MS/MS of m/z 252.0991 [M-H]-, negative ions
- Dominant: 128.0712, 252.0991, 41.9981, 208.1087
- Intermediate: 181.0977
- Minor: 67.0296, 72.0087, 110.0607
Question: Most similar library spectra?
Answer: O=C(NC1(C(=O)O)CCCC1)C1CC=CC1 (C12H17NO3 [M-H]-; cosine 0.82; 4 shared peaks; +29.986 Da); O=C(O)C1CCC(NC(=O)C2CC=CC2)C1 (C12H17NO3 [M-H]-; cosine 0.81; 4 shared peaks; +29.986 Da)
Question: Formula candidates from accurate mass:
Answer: C11H15N3O4 (+0.5 ppm), C9H17F2N3OS (+1.3 ppm), C6H16ClN7O2 (+3.9 ppm); 6 CHNOPSFCl formulas within 5 ppm
Question: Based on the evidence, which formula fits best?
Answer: C11H15N3O4
Question: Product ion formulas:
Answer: 208.1087 C10H14N3O2-; 128.0712 C6H10NO2-; 41.9981 CNO-
Question: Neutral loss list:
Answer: CO2 (carbon dioxide) to 208.1087
Question: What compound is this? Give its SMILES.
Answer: O=C(O)Cn1cc(NC(=O)C2CCCCO2)cn1
Question: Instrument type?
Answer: Orbitrap ID-X
Question: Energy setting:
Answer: stepped or merged NCE 20/30/60
